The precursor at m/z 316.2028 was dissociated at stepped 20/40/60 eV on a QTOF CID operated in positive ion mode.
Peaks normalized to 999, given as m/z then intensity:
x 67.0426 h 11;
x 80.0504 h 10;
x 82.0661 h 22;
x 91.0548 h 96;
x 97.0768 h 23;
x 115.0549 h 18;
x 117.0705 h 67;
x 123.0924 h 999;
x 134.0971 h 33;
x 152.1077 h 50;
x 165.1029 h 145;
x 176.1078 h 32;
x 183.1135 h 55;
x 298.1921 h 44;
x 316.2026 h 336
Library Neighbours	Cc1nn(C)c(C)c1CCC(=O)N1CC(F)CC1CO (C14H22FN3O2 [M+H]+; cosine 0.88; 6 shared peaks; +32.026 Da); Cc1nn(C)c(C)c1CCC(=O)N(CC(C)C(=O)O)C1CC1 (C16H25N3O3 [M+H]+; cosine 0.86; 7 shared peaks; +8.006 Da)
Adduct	[M+H]+
Formula	C18H25N3O2
Precursor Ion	C18H26N3O2+
Fragments	165.1029 C9H13N2O+, 123.0924 C7H11N2+, 91.0548 C7H7+
Smiles	Cc1n[nH]c(C)c1C(C)CC(=O)NCC(O)Cc1ccccc1
